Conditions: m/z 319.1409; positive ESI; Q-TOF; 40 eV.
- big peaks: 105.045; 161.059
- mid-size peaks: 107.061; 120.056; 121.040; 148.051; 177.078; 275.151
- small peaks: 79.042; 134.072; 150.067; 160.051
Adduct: [M+H]+
Neutral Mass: 318.1328
Formula: C15H18N4O4
Precursor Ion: C15H19N4O4+
Fragments: 177.078 C8H9N4O+, 148.051 C7H6N3O+, 120.056 C6H6N3+
Smiles: CC(C)(C)C(C(=O)O)C(=O)NCc1nc(-c2ccncc2)no1
